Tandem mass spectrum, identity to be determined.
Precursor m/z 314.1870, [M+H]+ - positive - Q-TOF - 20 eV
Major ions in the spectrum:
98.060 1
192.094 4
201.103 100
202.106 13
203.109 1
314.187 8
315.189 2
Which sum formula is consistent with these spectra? C18H23N3O2. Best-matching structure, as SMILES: COc1ccc(C(NC(=O)C(C)C2CC2)c2nccn2C)cc1.
